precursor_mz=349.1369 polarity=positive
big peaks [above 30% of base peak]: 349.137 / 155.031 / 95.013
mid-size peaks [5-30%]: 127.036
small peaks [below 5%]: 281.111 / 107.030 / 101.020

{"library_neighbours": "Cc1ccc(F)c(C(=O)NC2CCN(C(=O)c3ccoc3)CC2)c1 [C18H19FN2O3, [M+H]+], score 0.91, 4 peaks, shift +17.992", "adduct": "[M+H]+", "candidate_formulas": "C15H19F3N2O4 (-0.2 ppm), C10H25FN4O4S2 (-1.4 ppm), C18H18F2N2O3 (+3.1 ppm), C8H25ClN8OS2 (+4.3 ppm); 85 CHNOPSFCl formulas within 10 ppm", "formula": "C18H18F2N2O3", "fragments": "155.031 C8H5F2O+; 127.036 C7H5F2+", "smiles": "Cc1cc(C(=O)N2CCCN(C(=O)c3ccoc3)CC2)c(F)cc1F", "instrument": "Bruker timsTOF Pro 2", "collision_energy": "stepped 20/40/60 eV", "ccs": "173.6"}
